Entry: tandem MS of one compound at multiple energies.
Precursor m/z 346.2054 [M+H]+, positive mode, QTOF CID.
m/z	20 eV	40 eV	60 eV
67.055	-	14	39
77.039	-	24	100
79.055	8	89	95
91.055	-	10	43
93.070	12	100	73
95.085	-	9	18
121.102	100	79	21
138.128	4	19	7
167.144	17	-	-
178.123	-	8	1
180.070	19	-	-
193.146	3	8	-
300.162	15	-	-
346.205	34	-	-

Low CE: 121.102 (C9H13+) most intense. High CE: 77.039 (C6H5+) most intense.
FORMULA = C17H31NO4S
SMILES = CCOC1CC(NC(=O)C(C)S(=O)(=O)C(C)C)C12CCCCC2
